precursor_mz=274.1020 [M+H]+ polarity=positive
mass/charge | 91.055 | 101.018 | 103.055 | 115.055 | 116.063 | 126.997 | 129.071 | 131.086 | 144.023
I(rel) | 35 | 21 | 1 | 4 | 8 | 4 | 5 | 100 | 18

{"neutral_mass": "273.0936", "formula": "C14H15N3OS", "fragments": "144.023 C4H6N3OS+; 131.086 C10H11+; 116.063 C9H8+; 101.018 C3H5N2S+; 91.055 C7H7+", "diagnostic_ions": "91.055 = benzyl/tropylium", "smiles": "O=C(Nc1nccs1)NC1CCCc2ccccc21", "instrument": "Bruker timsTOF Pro 2", "collision_energy": "20/40/60 eV combined", "ccs": "231.8"}
